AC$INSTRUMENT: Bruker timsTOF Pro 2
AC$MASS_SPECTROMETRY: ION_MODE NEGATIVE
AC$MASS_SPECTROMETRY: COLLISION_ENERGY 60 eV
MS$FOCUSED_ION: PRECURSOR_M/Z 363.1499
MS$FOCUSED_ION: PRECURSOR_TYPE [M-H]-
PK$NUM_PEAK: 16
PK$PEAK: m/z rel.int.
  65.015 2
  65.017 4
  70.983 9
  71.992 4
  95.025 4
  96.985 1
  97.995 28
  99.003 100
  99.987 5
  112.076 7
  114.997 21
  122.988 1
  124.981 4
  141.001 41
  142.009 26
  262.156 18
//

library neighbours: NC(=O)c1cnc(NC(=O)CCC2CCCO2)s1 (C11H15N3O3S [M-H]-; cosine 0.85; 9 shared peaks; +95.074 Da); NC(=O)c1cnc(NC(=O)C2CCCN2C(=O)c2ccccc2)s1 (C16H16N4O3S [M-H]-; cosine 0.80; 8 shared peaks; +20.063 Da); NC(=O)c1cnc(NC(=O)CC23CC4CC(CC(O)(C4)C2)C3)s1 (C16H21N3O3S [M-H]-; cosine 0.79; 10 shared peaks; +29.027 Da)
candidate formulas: C17H24N4O3S (+0.7 ppm), C25H20N2O (-1.1 ppm), C13H26ClN6O2P (+7.8 ppm); 78 CHNOPSFCl formulas within 10 ppm
formula: C17H24N4O3S
smiles: NC(=O)c1cnc(NC(=O)C2CCC(NC(=O)C3CCCC3)CC2)s1
